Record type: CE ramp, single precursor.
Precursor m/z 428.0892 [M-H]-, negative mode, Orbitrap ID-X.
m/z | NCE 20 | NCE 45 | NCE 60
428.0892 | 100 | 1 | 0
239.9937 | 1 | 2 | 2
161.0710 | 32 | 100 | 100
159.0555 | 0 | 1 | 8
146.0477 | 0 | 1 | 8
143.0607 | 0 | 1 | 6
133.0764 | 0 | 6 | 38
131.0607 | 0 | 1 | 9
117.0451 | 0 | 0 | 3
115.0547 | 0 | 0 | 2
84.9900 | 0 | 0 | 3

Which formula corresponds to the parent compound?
C18H18F3N3O4S
Putative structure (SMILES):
c1(-c2ccco2)c(C)nn(CCNS(=O)(=O)c2ccc(OC(F)(F)F)cc2)c1C
